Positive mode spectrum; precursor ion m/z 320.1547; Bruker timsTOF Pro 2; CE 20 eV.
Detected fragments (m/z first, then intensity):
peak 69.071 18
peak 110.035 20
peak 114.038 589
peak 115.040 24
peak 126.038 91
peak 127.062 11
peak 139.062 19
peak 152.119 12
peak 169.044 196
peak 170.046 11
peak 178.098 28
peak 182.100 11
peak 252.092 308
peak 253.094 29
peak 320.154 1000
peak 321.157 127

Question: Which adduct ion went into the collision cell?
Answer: [M+H]+
Question: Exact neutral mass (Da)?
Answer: 319.1467
Question: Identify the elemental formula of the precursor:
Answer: C15H22N5OS+
Question: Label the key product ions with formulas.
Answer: 252.092 C10H14N5OS+; 169.044 C7H9N2OS+; 126.038 C6H8NS+; 114.038 C5H8NS+
Question: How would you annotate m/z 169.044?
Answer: C7H9N2OS+
Question: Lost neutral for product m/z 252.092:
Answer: C5H8
Question: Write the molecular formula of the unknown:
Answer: C15H21N5OS
Question: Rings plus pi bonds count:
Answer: 8
Question: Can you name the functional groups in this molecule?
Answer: urea, pyrazole, thiazole
Question: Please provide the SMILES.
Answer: Cc1nc(C)c(CNC(=O)Nc2cnn(C(C)C3CC3)c2)s1
